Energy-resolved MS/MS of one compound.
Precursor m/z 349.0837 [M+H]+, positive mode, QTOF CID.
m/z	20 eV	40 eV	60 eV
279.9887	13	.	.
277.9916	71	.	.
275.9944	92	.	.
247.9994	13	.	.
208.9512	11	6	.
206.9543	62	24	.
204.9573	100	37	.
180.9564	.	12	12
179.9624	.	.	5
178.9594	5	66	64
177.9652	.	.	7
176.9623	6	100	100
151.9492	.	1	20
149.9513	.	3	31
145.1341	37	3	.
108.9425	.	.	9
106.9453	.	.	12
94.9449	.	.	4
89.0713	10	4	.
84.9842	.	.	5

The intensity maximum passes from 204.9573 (C6H3Cl2N2O2+) at low energy to 176.9623 (C5H3Cl2N2O+) at high energy.
MolecularFormula: C13H18Cl2N4O3
Output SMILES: Clc1cnn(CC(=O)N(C)CC(=O)NC(C)(C)C)c(=O)c1Cl
Which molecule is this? N-tert-butyl-2-[2-(4,5-dichloro-6-oxo-1,6-dihydropyridazin-1-yl)-N-methylacetamido]acetamide
